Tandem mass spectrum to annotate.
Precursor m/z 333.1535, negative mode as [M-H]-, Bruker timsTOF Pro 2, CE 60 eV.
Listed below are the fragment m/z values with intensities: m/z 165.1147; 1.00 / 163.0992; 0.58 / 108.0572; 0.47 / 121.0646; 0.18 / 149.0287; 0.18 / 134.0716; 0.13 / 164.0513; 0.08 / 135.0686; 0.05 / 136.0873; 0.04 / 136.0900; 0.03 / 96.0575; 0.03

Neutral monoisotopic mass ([M-H]-): 333.1535 + 1.0073 = 334.1608 Da
The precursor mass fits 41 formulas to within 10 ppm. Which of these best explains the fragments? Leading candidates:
C17H20F2N4O +0.8 ppm, 100%
C12H18N10O2 -1.9 ppm, 100%
C20H19FN4 +4.2 ppm, 100%
The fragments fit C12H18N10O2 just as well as C17H20F2N4O, but the true formula is C17H20F2N4O (+0.8 ppm, RDBE 9).
With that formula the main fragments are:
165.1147 C8H13N4-, loss of C9H6F2O
163.0992 C8H11N4-, loss of C9H8F2O
134.0716 C7H8N3-, loss of C10H11F2NO
121.0646 C8H9O-, loss of C9H10F2N4
108.0572 C5H6N3-, loss of C12H13F2NO
Taken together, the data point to 2-(2,6-difluorophenyl)-1-[4-(5-methyl-1H-1,2,4-triazol-3-yl)piperidin-1-yl]propan-1-one (C17H20F2N4O; Cc1nc(C2CCN(C(=O)C(C)c3c(F)cccc3F)CC2)n[nH]1).
